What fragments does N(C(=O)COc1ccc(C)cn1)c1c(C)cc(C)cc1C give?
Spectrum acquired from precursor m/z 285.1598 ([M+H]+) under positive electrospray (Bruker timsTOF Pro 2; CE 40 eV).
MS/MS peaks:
Minor [below 5%]: 95.0624
Moderate [5-30%]: 150.0554 [C8H8NO2+]
Major [above 30% of base peak]: 122.0605 [C7H8NO+]	94.0659 [C6H8N+]	92.0500 [C6H6N+]
CCS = 237.8
